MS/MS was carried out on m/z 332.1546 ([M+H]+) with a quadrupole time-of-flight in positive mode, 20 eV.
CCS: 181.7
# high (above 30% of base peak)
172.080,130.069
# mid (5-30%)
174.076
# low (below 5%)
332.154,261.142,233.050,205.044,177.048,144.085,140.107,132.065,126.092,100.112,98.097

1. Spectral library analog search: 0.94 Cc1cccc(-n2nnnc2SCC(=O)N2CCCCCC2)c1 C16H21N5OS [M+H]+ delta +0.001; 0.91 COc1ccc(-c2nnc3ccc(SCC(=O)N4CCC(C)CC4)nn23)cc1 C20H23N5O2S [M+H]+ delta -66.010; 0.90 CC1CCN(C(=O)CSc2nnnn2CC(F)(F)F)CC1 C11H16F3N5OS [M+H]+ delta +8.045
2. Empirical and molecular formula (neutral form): C16H21N5OS
3. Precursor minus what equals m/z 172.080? C8H8N4
4. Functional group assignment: amide, thioether, benzene ring, piperidine
5. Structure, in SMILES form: n1(-c2cccc(C)c2)nnnc1SCC(=O)N1CCC(C)CC1
